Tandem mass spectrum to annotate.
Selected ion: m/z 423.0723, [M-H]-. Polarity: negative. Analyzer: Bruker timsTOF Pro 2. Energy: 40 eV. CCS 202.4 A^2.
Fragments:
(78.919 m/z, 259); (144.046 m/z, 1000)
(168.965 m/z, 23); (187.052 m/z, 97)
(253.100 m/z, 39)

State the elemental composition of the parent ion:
C22H20BrN2O2-
Indicative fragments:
78.919 = bromide
Proposed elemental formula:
C22H21BrN2O2
What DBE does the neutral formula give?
13
Substructures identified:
amide; benzene ring; pyridine; aryl bromide
Suggested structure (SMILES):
O=C(NC(Cc1cccc(Br)c1)CC1CC1)c1cc2ccccc2c(=O)[nH]1
